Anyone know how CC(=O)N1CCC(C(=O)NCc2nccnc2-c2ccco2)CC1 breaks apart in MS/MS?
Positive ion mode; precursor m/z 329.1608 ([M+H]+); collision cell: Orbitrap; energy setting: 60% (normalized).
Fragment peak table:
55.054,0.05
56.049,0.09
72.044,0.06
84.080,0.84
94.065,0.04
104.049,0.06
112.075,1.00
126.091,0.13
131.060,0.33
159.055,0.37
